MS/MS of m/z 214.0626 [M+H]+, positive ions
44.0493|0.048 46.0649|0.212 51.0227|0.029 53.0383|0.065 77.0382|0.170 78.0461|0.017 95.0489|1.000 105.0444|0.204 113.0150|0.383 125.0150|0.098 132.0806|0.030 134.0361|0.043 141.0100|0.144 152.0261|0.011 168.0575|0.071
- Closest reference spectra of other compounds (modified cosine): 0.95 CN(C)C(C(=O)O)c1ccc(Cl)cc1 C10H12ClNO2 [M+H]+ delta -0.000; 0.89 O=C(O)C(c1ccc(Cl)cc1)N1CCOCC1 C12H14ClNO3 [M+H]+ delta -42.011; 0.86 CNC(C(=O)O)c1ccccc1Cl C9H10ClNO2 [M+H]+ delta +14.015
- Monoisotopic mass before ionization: 213.0557
- Candidate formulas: C10H12ClNO2 (-1.6 ppm), C8H8FN3O3 (+1.7 ppm), C5H9F2N3O4 (-3.7 ppm); 6 CHNOPSFCl formulas within 5 ppm
- Deduce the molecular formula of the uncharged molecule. C10H12ClNO2
- Determine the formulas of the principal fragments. 141.0100 C7H6ClO+, 125.0150 C7H6Cl+, 113.0150 C6H6Cl+, 77.0382 C6H5+, 46.0649 C2H8N+
- Anyone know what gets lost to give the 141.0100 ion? C3H7NO
- Class-specific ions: 125.0150 = chlorobenzyl; 77.0382 = phenyl
- Substructures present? carboxylic acid; tertiary amine; benzene ring; aryl chloride
- Enter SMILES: CN(C)C(C(=O)O)c1ccccc1Cl
- Instrument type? Orbitrap ID-X
- Energy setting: NCE 60
